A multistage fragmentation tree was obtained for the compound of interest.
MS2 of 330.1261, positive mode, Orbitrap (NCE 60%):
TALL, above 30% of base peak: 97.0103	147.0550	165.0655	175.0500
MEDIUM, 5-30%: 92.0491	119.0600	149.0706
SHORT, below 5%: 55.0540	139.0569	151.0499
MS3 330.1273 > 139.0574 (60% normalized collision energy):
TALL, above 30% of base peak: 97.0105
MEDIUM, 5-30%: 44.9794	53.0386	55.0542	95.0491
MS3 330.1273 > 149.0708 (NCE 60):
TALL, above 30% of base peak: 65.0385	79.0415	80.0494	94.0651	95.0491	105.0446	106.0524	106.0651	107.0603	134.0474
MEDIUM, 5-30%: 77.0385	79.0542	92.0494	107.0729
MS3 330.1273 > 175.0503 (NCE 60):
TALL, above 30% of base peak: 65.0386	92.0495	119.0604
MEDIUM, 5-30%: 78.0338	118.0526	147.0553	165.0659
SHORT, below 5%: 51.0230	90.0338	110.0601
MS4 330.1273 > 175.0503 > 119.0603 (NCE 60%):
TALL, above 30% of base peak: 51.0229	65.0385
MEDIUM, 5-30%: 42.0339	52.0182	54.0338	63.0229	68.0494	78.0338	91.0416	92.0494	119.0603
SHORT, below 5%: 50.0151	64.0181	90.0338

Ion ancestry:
C17H20N3O2S+ -(C9H9N3O2)-> C8H11S+
C17H20N3O2S+ -(C9H11NOS)-> C8H9N2O+
C17H20N3O2S+ -(C8H13NS)-> C9H7N2O2+ -(C2O2)-> C7H7N2+
Precursor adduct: [M+H]+
What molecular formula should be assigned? C17H19N3O2S
Structure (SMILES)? CC(CNC(=O)c1ccc2[nH]c(=O)n(C)c2c1)Cc1cccs1
